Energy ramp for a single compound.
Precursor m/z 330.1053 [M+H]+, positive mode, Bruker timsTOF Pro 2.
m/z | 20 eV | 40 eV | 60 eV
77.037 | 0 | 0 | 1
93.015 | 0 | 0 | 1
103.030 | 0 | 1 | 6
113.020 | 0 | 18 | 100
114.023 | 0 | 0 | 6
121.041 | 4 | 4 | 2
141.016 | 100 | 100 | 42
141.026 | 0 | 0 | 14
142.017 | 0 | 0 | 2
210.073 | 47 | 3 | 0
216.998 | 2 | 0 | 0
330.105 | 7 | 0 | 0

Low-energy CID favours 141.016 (C7H3F2O+), whereas high-energy CID favours 113.020 (C6H3F2+).
- Top-ranked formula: C17H13F2N3O2
- Best-matching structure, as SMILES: N#Cc1ccc(OC2CCN(C(=O)c3ccc(F)c(F)c3)C2)nc1
